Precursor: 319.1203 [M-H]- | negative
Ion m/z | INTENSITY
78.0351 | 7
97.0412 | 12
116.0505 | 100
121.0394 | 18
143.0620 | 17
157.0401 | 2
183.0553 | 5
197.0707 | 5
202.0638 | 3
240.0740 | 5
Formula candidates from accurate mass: C18H16N4O2 (+0.8 ppm), C15H25FO2S2 (-1.3 ppm), C8H22FN4O6P (+4.6 ppm), C14H22ClFN2O3 (-8.5 ppm), C9H23F2N4O2PS (+8.9 ppm); 51 CHNOPSFCl formulas within 10 ppm. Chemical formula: C18H16N4O2. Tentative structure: N#Cc1ccc(CN2CCC(NC(=O)c3ccncc3)C2=O)cc1. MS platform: Bruker timsTOF Pro 2. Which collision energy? 40 eV. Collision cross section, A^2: 178.6.
